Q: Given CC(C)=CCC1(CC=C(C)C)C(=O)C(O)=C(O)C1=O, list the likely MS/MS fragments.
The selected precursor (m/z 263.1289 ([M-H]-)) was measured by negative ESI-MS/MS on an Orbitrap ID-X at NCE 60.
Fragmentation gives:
-----
125.9950: 1000 = C5H2O4-
151.0028: 529 = C7H3O4-
123.0080: 229 = C6H3O3-
193.0496: 211 = C10H9O4-
139.0028: 140 = C6H3O4-
124.9873: 137 = C5HO4-
137.9950: 119 = C6H2O4-
96.9924: 115 = C4HO3-
179.0340: 96 = C9H7O4-
151.0391: 87 = C8H7O3-
41.0027: 86 = C2HO-
165.0547: 85 = C9H9O3-
-----
